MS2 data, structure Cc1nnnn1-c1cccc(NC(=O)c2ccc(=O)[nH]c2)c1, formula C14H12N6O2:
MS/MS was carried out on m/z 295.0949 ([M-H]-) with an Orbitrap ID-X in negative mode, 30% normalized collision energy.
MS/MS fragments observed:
strong (>30%): 94.0294 172.0511
medium (5-30%): 146.0719 158.0357 170.0150 251.0573 267.0879 295.0936
weak (<5%): 41.9982 119.0248 226.0622 252.0644 252.0670
